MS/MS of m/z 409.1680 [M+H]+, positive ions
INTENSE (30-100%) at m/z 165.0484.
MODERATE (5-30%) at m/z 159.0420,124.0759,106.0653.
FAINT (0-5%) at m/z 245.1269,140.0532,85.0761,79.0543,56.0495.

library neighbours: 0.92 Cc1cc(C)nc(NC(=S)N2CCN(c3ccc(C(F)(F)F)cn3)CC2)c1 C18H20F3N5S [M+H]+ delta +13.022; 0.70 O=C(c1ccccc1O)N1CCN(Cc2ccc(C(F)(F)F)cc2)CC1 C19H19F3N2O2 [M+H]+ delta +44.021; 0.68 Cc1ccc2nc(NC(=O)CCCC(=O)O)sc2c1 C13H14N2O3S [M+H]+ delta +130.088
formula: C20H23F3N4S
fragments: 165.0484 C8H9N2S+, 159.0420 C8H6F3+, 106.0653 C7H8N+, 85.0761 C4H9N2+, 79.0543 C6H7+
smiles: Cc1cc(C)nc(NC(=S)N2CCN(Cc3ccc(C(F)(F)F)cc3)CC2)c1
instrument: Orbitrap ID-X
collision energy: NCE 60
